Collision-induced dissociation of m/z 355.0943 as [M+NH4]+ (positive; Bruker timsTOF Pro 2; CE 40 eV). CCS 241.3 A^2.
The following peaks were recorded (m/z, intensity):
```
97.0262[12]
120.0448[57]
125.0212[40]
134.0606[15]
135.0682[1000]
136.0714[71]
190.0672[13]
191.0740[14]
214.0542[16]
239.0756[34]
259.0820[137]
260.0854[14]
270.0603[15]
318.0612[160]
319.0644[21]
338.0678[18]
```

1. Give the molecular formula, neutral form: C13H14F3NO4S
2. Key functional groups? amide; sulfone; benzene ring; trifluoromethyl
3. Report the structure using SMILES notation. S(C)(=O)(=O)c1ccc2c(c1)N(C(=O)CCC(F)(F)F)CCO2
